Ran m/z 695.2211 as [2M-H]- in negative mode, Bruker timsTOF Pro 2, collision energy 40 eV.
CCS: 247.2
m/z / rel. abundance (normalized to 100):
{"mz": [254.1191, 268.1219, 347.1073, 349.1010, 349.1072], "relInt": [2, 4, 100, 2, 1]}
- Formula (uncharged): C17H20N2O4S
- Predicted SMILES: CNS(=O)(=O)c1cc(C(=O)N2CCC(c3ccccc3C)C2)co1
